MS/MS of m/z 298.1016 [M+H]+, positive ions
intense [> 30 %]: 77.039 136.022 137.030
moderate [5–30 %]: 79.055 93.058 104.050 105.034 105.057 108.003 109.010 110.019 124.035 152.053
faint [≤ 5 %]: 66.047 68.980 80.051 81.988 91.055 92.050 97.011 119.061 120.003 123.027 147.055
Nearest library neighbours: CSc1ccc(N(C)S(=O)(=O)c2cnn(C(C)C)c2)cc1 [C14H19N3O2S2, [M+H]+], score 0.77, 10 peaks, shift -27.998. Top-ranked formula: C16H15N3OS. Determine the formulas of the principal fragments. 152.053 C8H10NS+; 137.030 C7H7NS+; 136.022 C7H6NS+; 104.050 C7H6N+; 77.039 C6H5+. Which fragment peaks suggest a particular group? 77.039 = phenyl. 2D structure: CSc1cccc(NCc2nnc(-c3ccccc3)o2)c1. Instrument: Bruker timsTOF Pro 2. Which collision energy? 60 eV. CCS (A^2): 174.2.
